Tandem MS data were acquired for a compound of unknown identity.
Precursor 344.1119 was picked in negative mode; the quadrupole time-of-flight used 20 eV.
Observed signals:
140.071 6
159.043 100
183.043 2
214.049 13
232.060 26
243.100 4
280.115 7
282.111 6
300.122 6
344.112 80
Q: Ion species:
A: [M-H]-
Q: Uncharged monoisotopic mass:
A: 345.1188
Q: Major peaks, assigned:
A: 300.122 C15H17F3NO2-; 282.111 C15H15F3NO-; 280.115 C15H16F2NO2-; 232.060 C10H9F3NO2-; 214.049 C10H7F3NO-; 159.043 C8H6F3-; 140.071 C7H10NO2-
Q: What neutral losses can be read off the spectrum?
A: CO2 (carbon dioxide) to 300.122
Q: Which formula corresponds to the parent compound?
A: C16H18F3NO4
Q: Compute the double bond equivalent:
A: 7
Q: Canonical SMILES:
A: O=C(O)CN(Cc1ccc(C(F)(F)F)cc1)C(=O)C1CCCOC1
Q: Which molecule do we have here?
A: 2-[1-(oxan-3-yl)-N-{[4-(trifluoromethyl)phenyl]methyl}formamido]acetic acid
